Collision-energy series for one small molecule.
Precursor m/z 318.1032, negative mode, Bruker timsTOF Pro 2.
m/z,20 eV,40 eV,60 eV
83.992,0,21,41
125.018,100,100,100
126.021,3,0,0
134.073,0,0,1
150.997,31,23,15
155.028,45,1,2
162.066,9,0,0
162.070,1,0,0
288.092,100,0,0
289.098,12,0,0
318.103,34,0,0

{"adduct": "[M-H]-", "fragments": "288.092 C13H14N5OS-; 155.028 C6H7N2OS-; 150.997 C6H3N2OS-; 125.018 C5H5N2S-; 83.992 C3H2NS-", "formula": "C14H17N5O2S", "smiles": "O=C(Nc1nc2c(s1)COCC2)NC1CCc2[nH]ncc2C1"}
